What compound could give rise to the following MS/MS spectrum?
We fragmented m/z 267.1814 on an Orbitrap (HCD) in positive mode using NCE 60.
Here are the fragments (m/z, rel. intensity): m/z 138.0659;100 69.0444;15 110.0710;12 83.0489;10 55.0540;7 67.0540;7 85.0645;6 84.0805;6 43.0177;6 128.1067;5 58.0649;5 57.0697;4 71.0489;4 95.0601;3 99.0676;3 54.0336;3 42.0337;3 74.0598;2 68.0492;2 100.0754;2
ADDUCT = [M+H]+
FORMULA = C13H22N4O2
SMILES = CCN(CC1CCCO1)C(=O)Nc1cc(C)nn1C
NAME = 1-(1,3-dimethyl-1H-pyrazol-5-yl)-3-ethyl-3-[(oxolan-2-yl)methyl]urea
